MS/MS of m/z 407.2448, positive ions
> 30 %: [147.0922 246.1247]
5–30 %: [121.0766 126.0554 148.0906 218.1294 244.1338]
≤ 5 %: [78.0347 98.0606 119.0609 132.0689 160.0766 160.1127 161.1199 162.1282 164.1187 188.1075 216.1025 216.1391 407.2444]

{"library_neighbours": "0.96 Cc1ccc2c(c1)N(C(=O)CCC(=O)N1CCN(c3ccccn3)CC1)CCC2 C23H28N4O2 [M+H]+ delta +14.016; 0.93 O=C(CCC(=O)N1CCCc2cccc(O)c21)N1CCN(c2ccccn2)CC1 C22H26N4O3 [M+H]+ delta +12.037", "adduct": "[M+H]+", "formula": "C24H30N4O2", "precursor_ion": "C24H31N4O2+", "rdbe": "12", "smiles": "Cc1cc(C)c2c(c1)N(C(=O)CCC(=O)N1CCN(c3ccccn3)CC1)CCC2", "name": "1-(5,7-dimethyl-1,2,3,4-tetrahydroquinolin-1-yl)-4-[4-(pyridin-2-yl)piperazin-1-yl]butane-1,4-dione", "instrument": "Bruker timsTOF Pro 2", "collision_energy": "20/40/60 eV combined", "ccs": "191.8"}
